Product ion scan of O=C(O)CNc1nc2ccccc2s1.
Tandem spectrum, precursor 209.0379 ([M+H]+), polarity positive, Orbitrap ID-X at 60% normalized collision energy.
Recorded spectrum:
m/z 44.9792  2 / 95.0489  3 / 109.0104  27 / 119.0601  3 / 135.0136  9 "C7H5NS+" / 136.0214  100 "C7H6NS+" / 163.0325  48 "C8H7N2S+"
